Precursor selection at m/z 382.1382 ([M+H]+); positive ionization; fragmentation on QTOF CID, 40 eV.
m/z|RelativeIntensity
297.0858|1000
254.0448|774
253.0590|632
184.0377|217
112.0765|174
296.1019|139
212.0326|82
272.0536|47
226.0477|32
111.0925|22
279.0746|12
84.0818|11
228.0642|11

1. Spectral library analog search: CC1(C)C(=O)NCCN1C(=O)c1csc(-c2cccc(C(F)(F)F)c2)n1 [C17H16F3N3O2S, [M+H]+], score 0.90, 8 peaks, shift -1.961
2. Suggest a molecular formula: C18H18F3N3O3
3. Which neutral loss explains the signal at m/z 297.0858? C4H7NO
4. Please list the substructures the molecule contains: amide, lactam, benzene ring, piperazine, trifluoromethyl
5. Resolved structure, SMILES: Cc1oc(-c2cccc(C(F)(F)F)c2)nc1C(=O)N1CCNC(=O)C1(C)C
